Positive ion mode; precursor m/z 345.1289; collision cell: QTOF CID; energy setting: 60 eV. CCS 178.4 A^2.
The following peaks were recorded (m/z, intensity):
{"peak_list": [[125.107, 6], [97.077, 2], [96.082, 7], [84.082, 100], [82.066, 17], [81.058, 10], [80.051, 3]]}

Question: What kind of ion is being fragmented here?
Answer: [M+H]+
Question: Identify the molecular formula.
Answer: C15H21FN2O4S
Question: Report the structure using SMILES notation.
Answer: COc1cc(F)c(S(=O)(=O)N2CCN3CCCC3C2)cc1OC
